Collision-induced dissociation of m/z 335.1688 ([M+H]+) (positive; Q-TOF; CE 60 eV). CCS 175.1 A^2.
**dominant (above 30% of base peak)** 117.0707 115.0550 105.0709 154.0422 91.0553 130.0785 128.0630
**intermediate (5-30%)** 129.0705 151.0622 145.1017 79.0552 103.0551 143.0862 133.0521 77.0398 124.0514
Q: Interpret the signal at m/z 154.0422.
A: C6H5FN3O+
Q: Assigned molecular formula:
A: C17H20F2N4O
Q: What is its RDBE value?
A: 9
Q: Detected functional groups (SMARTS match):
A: urea, benzene ring, pyrazole
Q: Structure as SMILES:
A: Cc1cccc(C2(NC(=O)Nc3cnn(C)c3C(F)F)CCC2)c1
